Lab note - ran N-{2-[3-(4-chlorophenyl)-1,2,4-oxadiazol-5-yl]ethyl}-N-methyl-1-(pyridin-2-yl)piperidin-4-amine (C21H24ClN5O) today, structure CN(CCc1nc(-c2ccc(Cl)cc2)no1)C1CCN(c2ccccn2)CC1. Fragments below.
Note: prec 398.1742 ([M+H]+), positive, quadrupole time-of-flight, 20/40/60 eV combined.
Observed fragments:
strong (>30%): 84.0812 107.0612 161.1082
medium (5-30%): 78.0342 133.0768 159.0924 204.1502 398.1752
